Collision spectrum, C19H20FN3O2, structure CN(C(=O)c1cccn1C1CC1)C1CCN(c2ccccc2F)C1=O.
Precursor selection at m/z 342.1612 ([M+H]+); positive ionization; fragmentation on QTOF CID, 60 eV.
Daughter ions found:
• 77.039=294 "C6H5+"
• 78.034=92 "C5H4N+"
• 79.055=391
• 80.050=39
• 92.050=47
• 94.029=30 "C5H4NO+"
• 106.066=999 "C7H8N+"
• 134.061=133
